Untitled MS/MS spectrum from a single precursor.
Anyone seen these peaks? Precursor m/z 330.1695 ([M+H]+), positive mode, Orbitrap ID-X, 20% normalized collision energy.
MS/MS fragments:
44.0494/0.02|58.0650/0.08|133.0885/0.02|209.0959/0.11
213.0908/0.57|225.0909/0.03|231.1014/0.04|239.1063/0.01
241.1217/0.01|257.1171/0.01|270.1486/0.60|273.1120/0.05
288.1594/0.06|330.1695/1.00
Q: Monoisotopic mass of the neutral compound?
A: 329.1627
Q: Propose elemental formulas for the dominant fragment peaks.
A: 288.1594 C17H22NO3+; 273.1120 C16H17O4+; 270.1486 C17H20NO2+; 231.1014 C14H15O3+; 225.0909 C15H13O2+; 213.0908 C14H13O2+; 209.0959 C15H13O+; 58.0650 C3H8N+
Q: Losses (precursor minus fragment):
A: C2H2O (ketene) to 288.1594; C2H4O2 (acetic acid) to 270.1486
Q: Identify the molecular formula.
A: C19H23NO4
Q: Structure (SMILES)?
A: COc1ccc2c3c1OC1CC(OC(C)=O)C=CC31CCN(C)C2
Q: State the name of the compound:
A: O-Acetylgalanthamine
